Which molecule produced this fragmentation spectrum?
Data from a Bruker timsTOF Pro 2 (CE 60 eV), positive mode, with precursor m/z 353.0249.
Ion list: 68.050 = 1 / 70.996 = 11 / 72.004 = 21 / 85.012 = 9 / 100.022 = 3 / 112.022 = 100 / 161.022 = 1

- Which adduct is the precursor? [M+H]+
- So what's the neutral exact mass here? 352.0163
- Formula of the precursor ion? C12H12F3N2O3S2+
- Assign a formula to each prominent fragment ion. 112.022 C5H6NS+
- Annotation, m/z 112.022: C5H6NS+
- Name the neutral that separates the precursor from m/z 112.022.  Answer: C7H6F3NO3S
- Neutral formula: C12H11F3N2O3S2
- Rings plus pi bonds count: 7
- Which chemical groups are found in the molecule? phenol, sulfonamide, benzene ring, thiazole, trifluoromethyl
- Proposed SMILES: O=S(=O)(NCc1nc(C)cs1)c1cc(C(F)(F)F)ccc1O
